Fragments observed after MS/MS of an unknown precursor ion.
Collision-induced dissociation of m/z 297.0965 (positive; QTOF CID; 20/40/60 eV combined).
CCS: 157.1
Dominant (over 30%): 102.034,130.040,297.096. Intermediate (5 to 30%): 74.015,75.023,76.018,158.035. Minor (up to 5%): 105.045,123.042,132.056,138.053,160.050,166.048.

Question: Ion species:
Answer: [M+H]+
Question: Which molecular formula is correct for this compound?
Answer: C13H11F3N4O
Question: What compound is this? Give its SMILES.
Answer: O=C(c1nnc2ccccc2n1)N1CCCC1C(F)(F)F
